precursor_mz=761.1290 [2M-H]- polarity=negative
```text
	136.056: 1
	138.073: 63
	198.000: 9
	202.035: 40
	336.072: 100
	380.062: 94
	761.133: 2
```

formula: C17H16FNO6S
fragments: 202.035 C8H9FNO2S-, 138.073 C8H9FN-
smiles: CCN(c1cccc(F)c1)S(=O)(=O)c1cc2c(c(C(=O)O)c1)OCCO2
instrument: Bruker timsTOF Pro 2
collision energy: 20/40/60 eV combined
ccs: 251.9
